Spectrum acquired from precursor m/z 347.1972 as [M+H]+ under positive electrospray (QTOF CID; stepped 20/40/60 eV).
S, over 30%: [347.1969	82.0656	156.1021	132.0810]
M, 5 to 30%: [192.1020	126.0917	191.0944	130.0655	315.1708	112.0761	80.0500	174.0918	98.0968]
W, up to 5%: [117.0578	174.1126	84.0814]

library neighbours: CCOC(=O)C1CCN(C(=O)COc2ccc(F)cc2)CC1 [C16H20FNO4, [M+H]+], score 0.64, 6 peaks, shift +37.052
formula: C19H26N2O4
smiles: c12ccccc1N(C(=O)CC1CCN(OC)CC1)CCC2CC(=O)O
